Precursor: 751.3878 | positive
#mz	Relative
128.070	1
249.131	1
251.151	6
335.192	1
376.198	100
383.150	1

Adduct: [2M+H]+. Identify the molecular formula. C18H25N5O4. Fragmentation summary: 376.198 C18H26N5O4+; 251.151 C12H19N4O2+. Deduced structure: COc1ccc(NC(=O)C2CCNC(=O)C2)c(N2CCN(C(C)=O)CC2)n1. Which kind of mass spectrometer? Bruker timsTOF Pro 2. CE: 20/40/60 eV combined. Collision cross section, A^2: 254.4.
